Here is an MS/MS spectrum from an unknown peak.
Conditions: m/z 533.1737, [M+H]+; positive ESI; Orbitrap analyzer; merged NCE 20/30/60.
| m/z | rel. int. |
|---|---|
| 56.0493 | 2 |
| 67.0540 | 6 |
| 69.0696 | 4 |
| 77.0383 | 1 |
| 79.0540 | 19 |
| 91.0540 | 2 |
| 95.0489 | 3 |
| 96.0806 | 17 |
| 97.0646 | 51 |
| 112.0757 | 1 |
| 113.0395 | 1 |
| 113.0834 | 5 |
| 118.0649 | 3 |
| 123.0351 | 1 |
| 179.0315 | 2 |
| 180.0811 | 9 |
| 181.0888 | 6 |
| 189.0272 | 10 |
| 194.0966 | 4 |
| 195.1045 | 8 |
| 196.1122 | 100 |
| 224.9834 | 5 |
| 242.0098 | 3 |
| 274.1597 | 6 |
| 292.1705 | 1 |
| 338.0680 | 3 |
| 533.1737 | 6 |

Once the [M+H]+ adduct is accounted for, M = 533.1737 - 1.0073 = 532.1664 Da.
Within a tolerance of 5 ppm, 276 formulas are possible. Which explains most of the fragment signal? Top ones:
C19H26F2N8O6S 0.0 ppm, 100%
C24H26ClF5N4O2 0.0 ppm, 100%
C23H26F5N4O3P +0.3 ppm, 100%
C27H27F3N2O4S +3.9 ppm, 100%
Tie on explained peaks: C27H27F3N2O4S vs C19H26F2N8O6S. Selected C27H27F3N2O4S at +3.9 ppm, RDBE 14.
Sub-formulas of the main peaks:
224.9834 C7H4F3O3S+, loss of C20H24N2O
196.1122 C14H14N+, loss of C13H14F3NO4S
180.0811 C13H10N+, loss of C14H18F3NO4S
97.0646 C6H9O+, loss of C21H19F3N2O3S
96.0806 C6H10N+, loss of C21H18F3NO4S
79.0540 C6H7+, loss of C21H21F3N2O4S
67.0540 C5H7+, loss of C22H21F3N2O4S
Observed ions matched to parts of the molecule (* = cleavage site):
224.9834 *S(=O)(=O)c1ccc(OC(F)(F)F)cc1
196.1122 *N1c2ccccc2CCc2ccccc21
97.0646 *C1CCCC(*)C1O
The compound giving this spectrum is SMAP-2, C27H27F3N2O4S, SMILES C1Cc2ccccc2N(C2CCCC(NS(=O)(=O)c3ccc(OC(F)(F)F)cc3)C2O)c2ccccc21.
